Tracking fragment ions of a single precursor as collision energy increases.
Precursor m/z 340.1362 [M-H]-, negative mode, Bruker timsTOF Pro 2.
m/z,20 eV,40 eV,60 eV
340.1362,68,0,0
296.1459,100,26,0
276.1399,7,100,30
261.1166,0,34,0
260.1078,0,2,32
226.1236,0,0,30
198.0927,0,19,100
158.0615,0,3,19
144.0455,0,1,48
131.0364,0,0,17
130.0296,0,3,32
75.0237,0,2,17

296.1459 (C19H19FNO-) rules the low-energy spectrum, and 198.0927 (C13H12NO-) rules the high-energy one.
Fragments	296.1459 C19H19FNO-, 276.1399 C19H18NO-, 260.1078 C18H14NO-, 198.0927 C13H12NO-, 158.0615 C10H8NO-, 144.0455 C9H6NO-, 131.0364 C8H5NO-, 130.0296 C8H4NO-
Formula	C20H20FNO3
Smiles	C1(C)(c2ccccc2)CCCN(C(=O)c2ccc(C(=O)O)cc2F)C1
